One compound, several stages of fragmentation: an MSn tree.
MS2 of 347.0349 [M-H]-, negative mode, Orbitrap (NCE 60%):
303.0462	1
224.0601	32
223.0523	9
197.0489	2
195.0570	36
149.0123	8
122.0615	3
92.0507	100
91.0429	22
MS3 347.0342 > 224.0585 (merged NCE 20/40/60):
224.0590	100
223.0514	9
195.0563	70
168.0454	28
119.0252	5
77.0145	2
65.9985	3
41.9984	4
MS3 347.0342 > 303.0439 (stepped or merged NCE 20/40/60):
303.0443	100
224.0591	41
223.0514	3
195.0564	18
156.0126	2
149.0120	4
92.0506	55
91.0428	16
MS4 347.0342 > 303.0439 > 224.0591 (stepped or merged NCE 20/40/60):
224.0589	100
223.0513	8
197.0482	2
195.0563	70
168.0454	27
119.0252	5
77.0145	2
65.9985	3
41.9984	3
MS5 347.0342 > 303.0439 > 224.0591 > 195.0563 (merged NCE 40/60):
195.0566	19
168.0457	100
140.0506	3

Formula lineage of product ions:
C15H11N2O6S- -(CO2)-> C14H11N2O4S-
formula: C15H12N2O6S
smiles: c1c(S(=O)(=O)Nc2ccccc2C(=O)O)ccc2c1oc(=O)n2C
